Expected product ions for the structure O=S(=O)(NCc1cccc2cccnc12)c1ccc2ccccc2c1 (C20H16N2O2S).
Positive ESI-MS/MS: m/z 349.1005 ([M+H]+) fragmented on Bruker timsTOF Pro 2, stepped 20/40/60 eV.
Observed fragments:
mass/charge	intensity
142.066	100
349.101	15
115.055	8
141.058	7
116.051	4
